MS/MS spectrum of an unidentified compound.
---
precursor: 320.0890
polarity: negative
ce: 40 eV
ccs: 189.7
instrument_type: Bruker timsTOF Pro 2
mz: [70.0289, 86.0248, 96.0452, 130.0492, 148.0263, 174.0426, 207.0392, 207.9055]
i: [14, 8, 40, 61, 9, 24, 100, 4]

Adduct [M-H]- -> M = 320.0890 + 1.0073 = 321.0963 Da
With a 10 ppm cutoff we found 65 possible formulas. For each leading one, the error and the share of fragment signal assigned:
C10H11F4N7O +0.5 ppm, 98%
C14H15N3O6 +0.6 ppm, 98%
C12H17F2N3O3S +1.3 ppm, 98%
C12H20NO7P -4.6 ppm, 98%
Coverage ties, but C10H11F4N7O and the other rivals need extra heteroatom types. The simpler C14H15N3O6 is right (+0.6 ppm; RDBE 9).
Fragment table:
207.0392 C9H7N2O4-, loss of C5H7NO2
130.0492 C5H8NO3-, loss of C9H6N2O3
96.0452 C5H6NO-, loss of C9H8N2O5
86.0248 C3H4NO2-, loss of C11H10N2O4
70.0289 C3H4NO-, loss of C11H10N2O5
Parts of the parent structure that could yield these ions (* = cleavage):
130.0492 *N1CCOCC1C(=O)O
Match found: C14H15N3O6 / O=C(O)C1COCCN1C(=O)CCc1nc(-c2ccco2)no1
